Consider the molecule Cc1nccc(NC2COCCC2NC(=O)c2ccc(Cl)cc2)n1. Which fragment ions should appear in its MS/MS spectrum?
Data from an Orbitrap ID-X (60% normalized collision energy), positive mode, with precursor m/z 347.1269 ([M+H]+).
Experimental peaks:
- 192.113 10 (C10H14N3O+)
- 174.103 6 (C10H12N3+)
- 164.081 15 (C8H10N3O+)
- 162.102 9 (C9H12N3+)
- 138.994 100 (C7H4ClO+)
- 136.087 20 (C7H10N3+)
- 129.010 8
- 122.071 28 (C6H8N3+)
- 110.071 59 (C5H8N3+)
- 109.076 9
- 95.060 9 (C5H7N2+)
- 93.044 6 (C5H5N2+)
- 83.049 26 (C5H7O+)
- 69.044 9
- 58.065 4 (C3H8N+)
- 55.054 8 (C4H7+)
